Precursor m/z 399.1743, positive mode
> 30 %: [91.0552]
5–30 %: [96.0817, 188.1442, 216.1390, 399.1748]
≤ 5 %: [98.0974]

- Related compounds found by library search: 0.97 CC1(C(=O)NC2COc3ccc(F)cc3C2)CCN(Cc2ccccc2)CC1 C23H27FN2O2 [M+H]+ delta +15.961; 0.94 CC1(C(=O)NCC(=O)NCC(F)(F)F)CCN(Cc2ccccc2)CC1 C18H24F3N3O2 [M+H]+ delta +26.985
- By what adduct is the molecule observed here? [M+H]+
- From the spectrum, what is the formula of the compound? C22H26N2O3S
- Annotate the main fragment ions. 188.1442 C13H18N+; 96.0817 C6H10N+; 91.0552 C7H7+
- For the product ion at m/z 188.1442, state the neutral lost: C9H9NO3S
- Elucidated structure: CC1(C(=O)Nc2ccc3c(c2)S(=O)(=O)CC3)CCN(Cc2ccccc2)CC1
- What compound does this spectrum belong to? 1-benzyl-N-(1,1-dioxo-2,3-dihydro-1lambda6-benzothiophen-6-yl)-4-methylpiperidine-4-carboxamide
- Instrument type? Bruker timsTOF Pro 2
- Energy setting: 40 eV
- CCS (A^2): 207.4
